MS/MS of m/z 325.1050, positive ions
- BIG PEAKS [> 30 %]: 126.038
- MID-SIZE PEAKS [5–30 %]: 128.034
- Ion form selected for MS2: [M+H]+
- Monoisotopic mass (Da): 324.0966
- Which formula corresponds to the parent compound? C15H20N2O2S2
- Candidate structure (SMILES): Cc1cc(C)c(S(=O)(=O)NC(C)(C)c2nccs2)c(C)c1
- Instrument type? Bruker timsTOF Pro 2
- Which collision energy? 20 eV
- CCS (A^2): 171.2
